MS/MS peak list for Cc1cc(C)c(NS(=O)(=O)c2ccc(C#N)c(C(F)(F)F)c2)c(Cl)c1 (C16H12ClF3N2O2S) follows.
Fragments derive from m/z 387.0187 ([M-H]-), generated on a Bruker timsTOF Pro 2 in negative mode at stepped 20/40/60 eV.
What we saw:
387.0194	100	C16H11ClF3N2O2S-
323.0568	15
287.0802	6
286.0717	3
283.0447	3
263.0377	2
233.9838	6	C8H3F3NO2S-
186.0173	30
170.0225	39	C8H3F3N-
154.0428	3	C8H9ClN-
150.0159	4	C8H2F2N-
Ion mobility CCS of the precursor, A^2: 186.8
